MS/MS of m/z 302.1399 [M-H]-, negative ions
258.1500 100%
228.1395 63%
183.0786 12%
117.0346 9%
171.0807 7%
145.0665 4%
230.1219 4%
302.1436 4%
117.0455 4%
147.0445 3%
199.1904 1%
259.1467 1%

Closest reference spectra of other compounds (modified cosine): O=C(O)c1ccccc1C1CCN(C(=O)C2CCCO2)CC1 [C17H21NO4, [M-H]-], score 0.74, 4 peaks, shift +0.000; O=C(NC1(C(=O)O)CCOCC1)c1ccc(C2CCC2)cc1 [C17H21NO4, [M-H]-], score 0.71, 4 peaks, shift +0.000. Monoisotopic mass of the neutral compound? 303.1471. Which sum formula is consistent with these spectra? C17H21NO4. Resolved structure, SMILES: CCN(Cc1c(C(=O)O)oc2ccccc12)C1CCCOC1. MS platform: Bruker timsTOF Pro 2. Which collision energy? 20 eV. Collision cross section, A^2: 187.2.
